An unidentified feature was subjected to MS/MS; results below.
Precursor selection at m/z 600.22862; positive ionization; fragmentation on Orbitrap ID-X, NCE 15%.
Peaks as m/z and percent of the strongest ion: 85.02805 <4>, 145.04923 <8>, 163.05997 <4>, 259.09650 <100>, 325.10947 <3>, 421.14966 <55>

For [M+NH4]+ the neutral molecule weighs 600.22862 - 18.0338 = 582.1948.
358 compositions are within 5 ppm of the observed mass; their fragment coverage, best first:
C29H31FN4O6S -0.1 ppm, 100%
C21H27FN10O9 +0.2 ppm, 100%
C27H25F3N8O4 -0.5 ppm, 100%
C27H34O14 -0.1 ppm, 98%
Parsimony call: C27H34O14 (-0.1 ppm, RDBE 11) beats C21H27FN10O9, which covers the fragments equally but needs more heteroatom kinds.
Main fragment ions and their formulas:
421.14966 C21H25O9+, loss of C6H13NO5
259.09650 C15H15O4+, loss of C12H23NO10
163.05997 C6H11O5+, loss of C21H27NO9
145.04923 C6H9O4+, loss of C21H29NO10
85.02805 C4H5O2+, loss of C23H33NO12
Q: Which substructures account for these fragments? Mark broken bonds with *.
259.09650 *Oc1cc(O)cc(C=Cc2ccc(O*)c(OC)c2)c1
Annotated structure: Gnetifolin K (C27H34O14), COc1cc(C=Cc2cc(O)cc(OC3OC(CO)C(O)C(O)C3O)c2)ccc1OC1OC(CO)C(O)C(O)C1O
Can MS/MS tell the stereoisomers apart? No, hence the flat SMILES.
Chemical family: Phenylpropanoids and polyketides / Stilbenes
Taxa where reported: Gnetum gnemon
